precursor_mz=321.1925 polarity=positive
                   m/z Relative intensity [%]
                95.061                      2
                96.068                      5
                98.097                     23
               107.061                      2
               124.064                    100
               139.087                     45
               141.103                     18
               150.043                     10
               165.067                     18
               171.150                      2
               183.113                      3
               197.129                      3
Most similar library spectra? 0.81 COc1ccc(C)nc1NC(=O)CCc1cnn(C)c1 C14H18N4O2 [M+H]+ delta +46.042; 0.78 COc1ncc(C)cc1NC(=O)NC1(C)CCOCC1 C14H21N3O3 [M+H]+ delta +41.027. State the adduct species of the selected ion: [M+H]+. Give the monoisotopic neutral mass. 320.1848. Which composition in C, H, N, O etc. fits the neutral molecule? C16H24N4O3. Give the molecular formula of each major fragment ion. 165.067 C8H9N2O2+, 150.043 C7H6N2O2+, 141.103 C7H13N2O+, 139.087 C7H11N2O+, 124.064 C6H8N2O+, 98.097 C6H12N+, 96.068 C5H8N2+. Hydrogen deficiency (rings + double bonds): 7. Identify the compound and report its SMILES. COc1ncc(C)cc1NC(=O)NCC1CCN(C(C)=O)CC1. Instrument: Bruker timsTOF Pro 2. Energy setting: 40 eV. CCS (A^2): 175.9.
